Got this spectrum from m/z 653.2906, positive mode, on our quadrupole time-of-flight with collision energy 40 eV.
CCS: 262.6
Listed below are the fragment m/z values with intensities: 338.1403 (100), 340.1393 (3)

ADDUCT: [2M+Na]+
NEUTRAL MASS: 315.1504
FORMULA: C15H25NO4S
FRAGMENTS: 338.1403 C15H25NNaO4S+
